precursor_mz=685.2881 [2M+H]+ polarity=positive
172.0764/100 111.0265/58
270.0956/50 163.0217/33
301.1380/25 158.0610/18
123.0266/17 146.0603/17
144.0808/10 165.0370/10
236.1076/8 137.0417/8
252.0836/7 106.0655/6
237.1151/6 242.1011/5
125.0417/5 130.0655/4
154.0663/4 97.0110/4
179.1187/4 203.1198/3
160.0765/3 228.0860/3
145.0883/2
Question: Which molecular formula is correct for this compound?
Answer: C19H22N2O2S
Question: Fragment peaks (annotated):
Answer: 301.1380 C17H21N2OS+, 270.0956 C16H16NOS+, 172.0764 C11H10NO+, 163.0217 C9H7OS+, 111.0265 C6H7S+
Question: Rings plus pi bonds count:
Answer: 10
Question: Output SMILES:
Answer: CC(=O)N(C)Cc1cccc(NC(=O)C2CC2c2ccc(C)s2)c1
Question: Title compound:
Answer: N-{3-[(N-methylacetamido)methyl]phenyl}-2-(5-methylthiophen-2-yl)cyclopropane-1-carboxamide
Question: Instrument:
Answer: Bruker timsTOF Pro 2
Question: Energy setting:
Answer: 60 eV
Question: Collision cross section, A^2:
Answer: 248.6
